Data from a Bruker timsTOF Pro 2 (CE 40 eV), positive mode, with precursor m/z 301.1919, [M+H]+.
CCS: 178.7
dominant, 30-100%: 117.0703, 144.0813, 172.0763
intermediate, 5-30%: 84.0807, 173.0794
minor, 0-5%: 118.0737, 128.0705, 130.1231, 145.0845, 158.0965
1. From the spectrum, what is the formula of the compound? C18H24N2O2
2. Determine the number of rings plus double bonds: 8
3. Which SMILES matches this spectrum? CCOC1CCN(C(=O)c2cc3c(C)cc(C)cc3[nH]2)CC1
